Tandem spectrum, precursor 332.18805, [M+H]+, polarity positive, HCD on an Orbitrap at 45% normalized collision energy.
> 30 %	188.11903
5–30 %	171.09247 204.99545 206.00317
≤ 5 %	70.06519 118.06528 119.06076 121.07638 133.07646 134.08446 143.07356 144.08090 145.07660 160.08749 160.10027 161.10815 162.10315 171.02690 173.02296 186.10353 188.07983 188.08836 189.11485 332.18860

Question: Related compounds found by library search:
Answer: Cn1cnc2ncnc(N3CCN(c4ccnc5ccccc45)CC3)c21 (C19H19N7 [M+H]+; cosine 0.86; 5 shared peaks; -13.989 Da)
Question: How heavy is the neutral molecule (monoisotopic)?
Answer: 331.1797
Question: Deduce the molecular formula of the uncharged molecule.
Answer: C20H21N5
Question: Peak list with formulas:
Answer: 188.11903 C11H14N3+, 186.10353 C11H12N3+, 171.09247 C11H11N2+
Question: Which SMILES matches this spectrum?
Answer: c1ccc2c(N3CCN(c4ccc(C5CC5)nn4)CC3)ccnc2c1
